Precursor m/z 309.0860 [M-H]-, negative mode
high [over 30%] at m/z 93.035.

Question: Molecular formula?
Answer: C15H13F3N2O2
Question: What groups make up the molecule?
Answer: amide; benzene ring; pyridine; trifluoromethyl
Question: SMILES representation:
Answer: O=C(CC(F)(F)F)NCc1ccc(Oc2ccccc2)nc1
Question: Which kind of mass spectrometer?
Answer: Bruker timsTOF Pro 2
Question: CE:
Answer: 60 eV
Question: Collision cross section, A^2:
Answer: 174.0
